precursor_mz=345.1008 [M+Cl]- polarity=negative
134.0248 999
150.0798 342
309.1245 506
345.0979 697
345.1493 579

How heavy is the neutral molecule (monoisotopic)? 310.1317. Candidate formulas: C18H18N2O3 (-1.1 ppm), C10H20ClFN6O2 (-2.0 ppm), C13H27ClN2S2 (+3.2 ppm), C11H18N8OS (-3.3 ppm); 21 CHNOPSFCl formulas within 5 ppm. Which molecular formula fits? C18H18N2O3. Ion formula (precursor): C18H18ClN2O3-. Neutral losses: ClH (hydrogen chloride) to 309.1245. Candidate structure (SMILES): Cc1cc(C)cc(NC(=O)CCn2c(=O)oc3ccccc32)c1. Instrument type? Orbitrap ID-X. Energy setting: NCE 15/20/60 merged.
